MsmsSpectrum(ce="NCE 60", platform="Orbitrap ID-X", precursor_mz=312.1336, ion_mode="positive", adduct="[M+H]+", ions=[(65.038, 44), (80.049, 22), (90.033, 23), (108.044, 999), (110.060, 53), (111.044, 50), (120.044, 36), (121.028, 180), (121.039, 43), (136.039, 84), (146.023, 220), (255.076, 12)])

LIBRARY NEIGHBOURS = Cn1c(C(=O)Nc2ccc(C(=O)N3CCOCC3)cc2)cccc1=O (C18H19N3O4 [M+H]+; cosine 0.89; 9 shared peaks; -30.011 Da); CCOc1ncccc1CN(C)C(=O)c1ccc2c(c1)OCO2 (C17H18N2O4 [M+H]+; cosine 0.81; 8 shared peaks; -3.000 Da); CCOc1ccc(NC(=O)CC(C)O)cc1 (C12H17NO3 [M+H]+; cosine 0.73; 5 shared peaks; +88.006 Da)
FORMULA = C17H17N3O3
GROUPS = amide; benzene ring; pyridine
SMILES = Cn1c(C(=O)Nc2ccc(C(=O)NC3CC3)cc2)cccc1=O
